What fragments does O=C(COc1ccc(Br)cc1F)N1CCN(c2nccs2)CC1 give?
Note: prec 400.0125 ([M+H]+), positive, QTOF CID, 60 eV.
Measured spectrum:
HIGH (above 30% of base peak): [99.0136; 113.0166; 125.0169; 127.0325]
MID (5-30%): [86.0059; 96.0373; 101.0169; 126.0245]
